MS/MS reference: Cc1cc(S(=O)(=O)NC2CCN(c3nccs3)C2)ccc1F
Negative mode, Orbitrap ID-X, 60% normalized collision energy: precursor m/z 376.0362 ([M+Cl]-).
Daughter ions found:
340.0590:12
228.0493:23
188.0180:56
173.0072:100
124.0563:10
109.0454:22
64.9698:9
